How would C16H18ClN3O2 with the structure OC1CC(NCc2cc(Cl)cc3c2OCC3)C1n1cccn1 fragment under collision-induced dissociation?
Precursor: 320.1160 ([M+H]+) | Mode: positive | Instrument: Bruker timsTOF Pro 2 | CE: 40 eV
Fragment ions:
# Abundant [30-100%]
139.031 [C8H8Cl+], 167.026 [C9H8ClO+]
# Less abundant [5-30%]
103.054 [C8H7+]
# Low abundance [0-5%]
77.039 [C6H5+], 132.057
